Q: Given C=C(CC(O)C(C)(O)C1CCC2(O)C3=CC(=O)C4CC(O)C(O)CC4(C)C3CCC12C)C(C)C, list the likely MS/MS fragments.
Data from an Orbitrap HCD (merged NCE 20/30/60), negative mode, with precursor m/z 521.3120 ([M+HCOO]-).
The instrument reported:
Mass | rel. int.
---: | ---:
44.9977 | 72
319.1902 | 3
391.2117 | 6
457.2921 | 4
475.3044 | 19
521.3099 | 100
